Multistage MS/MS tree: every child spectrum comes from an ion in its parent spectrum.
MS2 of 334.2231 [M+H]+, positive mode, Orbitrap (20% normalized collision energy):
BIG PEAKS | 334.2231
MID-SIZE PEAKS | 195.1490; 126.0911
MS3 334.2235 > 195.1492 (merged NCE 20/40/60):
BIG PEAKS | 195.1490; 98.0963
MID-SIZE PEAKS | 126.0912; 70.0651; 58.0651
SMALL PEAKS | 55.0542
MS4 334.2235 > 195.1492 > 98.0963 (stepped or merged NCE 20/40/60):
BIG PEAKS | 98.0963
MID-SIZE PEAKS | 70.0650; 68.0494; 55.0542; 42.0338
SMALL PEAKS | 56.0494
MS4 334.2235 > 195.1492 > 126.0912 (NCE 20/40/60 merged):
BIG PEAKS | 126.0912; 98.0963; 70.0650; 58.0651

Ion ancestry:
C17H28N5O2+ -(C6H9N3O)-> C11H19N2O+ -(C5H7NO)-> C6H12N+
C17H28N5O2+ -(C6H9N3O)-> C11H19N2O+ -(C4H7N)-> C7H12NO+
Which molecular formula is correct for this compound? C17H27N5O2. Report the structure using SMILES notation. CN1CCCC(C(=O)N2CCC(Oc3ccc(N(C)C)nn3)C2)C1. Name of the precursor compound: (3-((6-(dimethylamino)pyridazin-3-yl)oxy)pyrrolidin-1-yl)(1-methylpiperidin-3-yl)methanone.
